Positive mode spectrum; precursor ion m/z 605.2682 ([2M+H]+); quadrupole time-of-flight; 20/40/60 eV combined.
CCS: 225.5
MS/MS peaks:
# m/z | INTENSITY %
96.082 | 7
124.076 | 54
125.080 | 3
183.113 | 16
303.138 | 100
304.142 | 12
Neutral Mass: 302.1300
Formula: C13H22N2O4S
Fragments: 183.113 C9H15N2O2+; 124.076 C7H10NO+; 96.082 C6H10N+
Rdbe: 4
Smiles: C(C(=O)NC1CC(=O)N(C2CC2)C1)S(=O)(=O)C(C)(C)C
